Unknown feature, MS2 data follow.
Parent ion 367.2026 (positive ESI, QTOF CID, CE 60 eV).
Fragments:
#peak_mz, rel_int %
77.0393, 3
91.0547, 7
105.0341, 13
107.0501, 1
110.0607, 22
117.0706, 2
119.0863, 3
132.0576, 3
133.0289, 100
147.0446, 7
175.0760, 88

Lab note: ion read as [M+H]+, so M = 367.2026 - 1.0073 = 366.1953 Da.
My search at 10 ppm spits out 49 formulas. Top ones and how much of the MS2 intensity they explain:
C19H27FN2O4 -0.4 ppm, 100%
C22H26N2O3 +2.7 ppm, 100%
C17H27ClN6O +5.0 ppm, 100%
C16H27N6O2P +5.5 ppm, 100%
Candidate C22H26N2O3 preferred (+2.7 ppm, RDBE 11); candidates such as C19H27FN2O4 achieve the same coverage only with more heteroatom kinds.
Assigned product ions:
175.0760 C11H11O2+, loss of C11H16N2O
133.0289 C8H5O2+, loss of C14H22N2O
110.0607 C6H8NO+, loss of C16H19NO2
105.0341 C7H5O+, loss of C15H22N2O2; benzoyl
91.0547 C7H7+, loss of C15H20N2O3
Bond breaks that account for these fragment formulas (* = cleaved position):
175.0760 *C(=O)c1cccc2c1OCC2(C)C
110.0607 *Oc1ccncc1C
Answer: C22H26N2O3, Cc1cnccc1OC1CCN(C(=O)c2cccc3c2OCC3(C)C)CC1
